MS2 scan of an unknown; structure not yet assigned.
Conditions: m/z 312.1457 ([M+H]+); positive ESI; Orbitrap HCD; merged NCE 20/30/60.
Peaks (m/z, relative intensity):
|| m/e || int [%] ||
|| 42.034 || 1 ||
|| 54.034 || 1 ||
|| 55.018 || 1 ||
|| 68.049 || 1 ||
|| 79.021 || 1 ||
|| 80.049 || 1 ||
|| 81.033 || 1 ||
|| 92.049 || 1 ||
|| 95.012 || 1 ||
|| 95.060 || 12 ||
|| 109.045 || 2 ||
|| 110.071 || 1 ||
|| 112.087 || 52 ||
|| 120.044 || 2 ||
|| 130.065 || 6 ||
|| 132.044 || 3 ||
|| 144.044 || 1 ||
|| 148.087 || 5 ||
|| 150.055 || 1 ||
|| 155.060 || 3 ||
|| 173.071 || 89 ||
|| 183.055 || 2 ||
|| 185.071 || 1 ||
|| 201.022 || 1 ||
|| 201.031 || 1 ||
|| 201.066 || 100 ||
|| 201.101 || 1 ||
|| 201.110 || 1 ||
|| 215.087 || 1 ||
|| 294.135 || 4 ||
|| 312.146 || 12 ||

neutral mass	311.1382
precursor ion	C16H18N5O2+
formula	C16H17N5O2
groups	amide; benzene ring; pyrazole; pyrimidine
smiles	Cc1n[nH]c(C)c1NC(=O)CCc1nc(=O)c2ccccc2[nH]1
